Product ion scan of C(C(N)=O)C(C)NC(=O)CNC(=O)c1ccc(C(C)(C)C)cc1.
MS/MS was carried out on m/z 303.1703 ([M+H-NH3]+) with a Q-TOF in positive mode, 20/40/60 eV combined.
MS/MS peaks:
**high (>30%)** 161.0968 [C11H13O+],218.1184 [C13H16NO2+]
**mid (5-30%)** 91.0545,105.0702,118.0780 [C9H10+],146.0731 [C10H10O+]
**low (<5%)** 69.0337 [C4H5O+],117.0701 [C9H9+],133.1016 [C10H13+],190.1228 [C12H16NO+],217.1346 [C13H17N2O+],303.1709 [C17H23N2O3+]
CCS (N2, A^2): 181.3
